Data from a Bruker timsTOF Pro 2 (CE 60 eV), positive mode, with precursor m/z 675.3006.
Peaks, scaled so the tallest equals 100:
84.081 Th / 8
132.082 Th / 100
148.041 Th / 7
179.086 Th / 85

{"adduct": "[2M+H]+", "neutral_mass": "337.1460", "formula": "C16H23N3O3S", "precursor_ion": "C32H47N6O6S2+", "diagnostic_ions": "84.081 = tetrahydropyridinium (piperidine type)", "smiles": "CNS(=O)(=O)C1CCCN(C(=O)C2(N)Cc3ccccc3C2)C1", "name": "1-(2-amino-2,3-dihydro-1H-indene-2-carbonyl)-N-methylpiperidine-3-sulfonamide"}
